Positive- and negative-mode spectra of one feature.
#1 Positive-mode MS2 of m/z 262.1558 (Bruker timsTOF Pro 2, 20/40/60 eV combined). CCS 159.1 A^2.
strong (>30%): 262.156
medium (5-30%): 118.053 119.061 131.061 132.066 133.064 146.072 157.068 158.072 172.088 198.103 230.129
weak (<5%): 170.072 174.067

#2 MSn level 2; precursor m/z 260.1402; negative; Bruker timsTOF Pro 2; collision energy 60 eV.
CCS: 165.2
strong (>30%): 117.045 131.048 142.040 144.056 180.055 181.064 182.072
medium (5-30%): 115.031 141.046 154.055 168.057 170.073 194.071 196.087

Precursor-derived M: 261.1485 from 262.1558 as [M+H]+, 261.1475 from 260.1402 as [M-H]-.
formula: C14H19N3O2
fragments: from the [M+H]+ precursor, 230.129 C13H16N3O+, 198.103 C12H12N3+, 158.072 C9H8N3+, 146.072 C8H8N3+, 118.053 C7H6N2+
smiles: COCC1CC(OC)CN1c1nc2ccccc2[nH]1
